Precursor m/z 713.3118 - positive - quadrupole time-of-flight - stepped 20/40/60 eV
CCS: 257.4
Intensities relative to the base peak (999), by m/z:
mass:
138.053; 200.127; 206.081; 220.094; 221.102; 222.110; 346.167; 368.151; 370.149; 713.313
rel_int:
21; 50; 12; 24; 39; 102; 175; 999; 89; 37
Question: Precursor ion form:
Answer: [2M+Na]+
Question: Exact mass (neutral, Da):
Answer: 345.1610
Question: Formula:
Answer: C16H27NO5S
Question: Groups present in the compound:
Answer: carboxylic acid; amide; sulfone; pyrrolidine
Question: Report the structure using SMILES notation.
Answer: CC(C)C(C(=O)N1CCC(C(=O)O)C1)S(=O)(=O)C1CCCCC1
